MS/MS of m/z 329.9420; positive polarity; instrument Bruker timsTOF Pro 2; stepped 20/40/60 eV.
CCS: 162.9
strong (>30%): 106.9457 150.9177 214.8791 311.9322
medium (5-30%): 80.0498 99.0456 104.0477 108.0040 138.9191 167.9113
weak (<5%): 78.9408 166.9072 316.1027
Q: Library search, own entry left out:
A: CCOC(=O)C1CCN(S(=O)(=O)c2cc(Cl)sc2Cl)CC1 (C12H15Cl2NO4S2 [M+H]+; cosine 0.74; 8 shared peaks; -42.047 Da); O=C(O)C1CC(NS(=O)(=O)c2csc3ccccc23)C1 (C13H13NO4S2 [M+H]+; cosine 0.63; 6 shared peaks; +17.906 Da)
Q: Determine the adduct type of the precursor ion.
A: [M+H]+
Q: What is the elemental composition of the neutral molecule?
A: C9H9Cl2NO4S2
Q: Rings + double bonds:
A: 5
Q: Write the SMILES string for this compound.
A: O=C(O)C1CC(NS(=O)(=O)c2cc(Cl)sc2Cl)C1
